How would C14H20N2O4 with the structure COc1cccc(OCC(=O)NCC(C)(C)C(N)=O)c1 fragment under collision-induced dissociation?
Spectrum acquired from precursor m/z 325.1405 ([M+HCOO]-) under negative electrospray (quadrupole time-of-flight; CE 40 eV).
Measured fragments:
86.0610 8; 87.0459 3; 108.0212 38
122.0587 2; 123.0445 100; 222.1130 11
279.1322 2
Ion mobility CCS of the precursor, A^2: 174.5
